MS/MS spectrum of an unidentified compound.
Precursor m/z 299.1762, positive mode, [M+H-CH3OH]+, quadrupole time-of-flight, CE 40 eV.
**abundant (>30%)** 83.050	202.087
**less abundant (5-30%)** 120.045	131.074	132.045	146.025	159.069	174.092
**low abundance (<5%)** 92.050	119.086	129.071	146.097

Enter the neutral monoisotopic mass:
330.1943
Assign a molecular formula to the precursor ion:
C18H23N2O2+
Major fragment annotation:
202.087 C12H12NO2+; 174.092 C11H12NO+; 131.074 C9H9N+; 120.045 C7H6NO+; 83.050 C5H7O+
m/z 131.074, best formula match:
C9H9N+
Precursor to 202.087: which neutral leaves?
C6H11N
Neutral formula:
C19H26N2O3
RDBE:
8
Functional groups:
amide; methoxy; benzene ring
Proposed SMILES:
C1(C)CC1C(=O)Nc1cccc(C(=O)NCC(C)(OC)C2CC2)c1
